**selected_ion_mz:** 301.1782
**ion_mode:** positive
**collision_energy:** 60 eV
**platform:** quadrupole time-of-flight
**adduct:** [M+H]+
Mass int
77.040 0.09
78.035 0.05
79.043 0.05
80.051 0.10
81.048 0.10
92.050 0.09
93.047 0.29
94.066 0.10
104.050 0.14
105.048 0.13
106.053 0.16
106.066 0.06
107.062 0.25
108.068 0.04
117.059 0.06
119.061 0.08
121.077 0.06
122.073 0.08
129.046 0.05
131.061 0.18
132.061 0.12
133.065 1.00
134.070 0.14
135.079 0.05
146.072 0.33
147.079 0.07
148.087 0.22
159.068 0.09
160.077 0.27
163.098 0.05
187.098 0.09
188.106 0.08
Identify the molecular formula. C15H20N6O. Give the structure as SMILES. COCc1nc(C)cc(N2CCCC2c2ccc(N)nn2)n1.
